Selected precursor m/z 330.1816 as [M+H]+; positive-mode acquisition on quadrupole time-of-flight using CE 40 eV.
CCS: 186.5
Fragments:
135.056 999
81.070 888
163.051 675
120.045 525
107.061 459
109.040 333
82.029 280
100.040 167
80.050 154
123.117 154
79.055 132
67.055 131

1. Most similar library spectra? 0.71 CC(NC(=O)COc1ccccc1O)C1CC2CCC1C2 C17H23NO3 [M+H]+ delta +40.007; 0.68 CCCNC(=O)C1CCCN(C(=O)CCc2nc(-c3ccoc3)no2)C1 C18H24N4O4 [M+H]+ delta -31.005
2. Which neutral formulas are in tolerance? C18H23N3O3 (+1.2 ppm), C14H27F3NO2P (+3.6 ppm), C15H30ClF2NS (-3.7 ppm), C13H23F4N3O2 (+5.1 ppm), C9H28N7O2PS (-5.9 ppm); 36 CHNOPSFCl formulas within 10 ppm
3. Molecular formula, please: C18H23N3O3
4. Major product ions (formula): 163.051 C8H7N2O2+, 135.056 C7H7N2O+, 123.117 C9H15+, 109.040 C5H5N2O+, 107.061 C6H7N2+, 82.029 C4H4NO+, 81.070 C6H9+, 80.050 C5H6N+
5. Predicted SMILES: O=C(CCc1nc(-c2ccoc2)no1)NC1CC1C1CCCCC1
